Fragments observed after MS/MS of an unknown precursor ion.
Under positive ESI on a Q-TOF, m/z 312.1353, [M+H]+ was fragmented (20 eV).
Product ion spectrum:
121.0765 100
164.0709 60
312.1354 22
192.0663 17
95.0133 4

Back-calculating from [M+H]+, 312.1353 - 1.0073 yields a neutral mass of 311.1280 Da.
Only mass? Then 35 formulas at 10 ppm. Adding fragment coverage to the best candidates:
C14H18FN3O4 -0.4 ppm, 100%
C10H17N9OS +1.1 ppm, 100%
C15H22NO4P -2.0 ppm, 100%
C16H22ClNO3 -2.6 ppm, 100%
C17H17N3O3 +3.3 ppm, 100%
Coverage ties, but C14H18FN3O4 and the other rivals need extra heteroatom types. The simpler C17H17N3O3 is right (+3.3 ppm; RDBE 11).
Taking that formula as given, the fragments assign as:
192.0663 C10H10NO3+, loss of C7H8N2
164.0709 C9H10NO2+, loss of C8H8N2O
121.0765 C7H9N2+, loss of C10H9NO3
95.0133 C5H3O2+, loss of C12H15N3O
Assign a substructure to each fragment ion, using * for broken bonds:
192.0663 *C(=O)C1CCCN1C(=O)c1ccco1
164.0709 *C1CCCN1C(=O)c1ccco1
121.0765 *N1CCc2cnccc21
95.0133 *C(=O)c1ccco1
Result: 1-(furan-2-carbonyl)-2-{1H,2H,3H-pyrrolo[3,2-c]pyridine-1-carbonyl}pyrrolidine | C17H17N3O3 | C(=O)(c1ccco1)N1CCCC1C(=O)N1CCc2cnccc21
